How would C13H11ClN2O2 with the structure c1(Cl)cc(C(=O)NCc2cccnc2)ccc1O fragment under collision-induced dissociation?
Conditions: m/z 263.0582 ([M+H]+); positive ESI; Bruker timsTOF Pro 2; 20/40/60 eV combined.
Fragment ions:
72.985 6
92.050 15 C6H6N+
99.000 29 C5H4Cl+
109.077 9 C6H9N2+
126.995 13 C6H4ClO+
154.991 68 C7H4ClO2+
263.059 100 C13H12ClN2O2+
